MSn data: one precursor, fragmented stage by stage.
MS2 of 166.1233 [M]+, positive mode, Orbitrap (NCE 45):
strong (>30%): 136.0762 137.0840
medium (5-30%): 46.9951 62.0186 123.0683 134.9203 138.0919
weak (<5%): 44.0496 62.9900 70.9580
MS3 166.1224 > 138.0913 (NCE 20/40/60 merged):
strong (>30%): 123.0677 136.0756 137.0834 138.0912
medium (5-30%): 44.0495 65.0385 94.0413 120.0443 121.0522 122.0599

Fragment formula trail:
C10H16NO+ -(C2H4)-> C8H12NO+
Formula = C10H16NO+
Class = Benzene and substituted derivatives / Aniline and substituted anilines
Name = edrophonium
Smiles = CC[N+](C)(C)c1cccc(O)c1
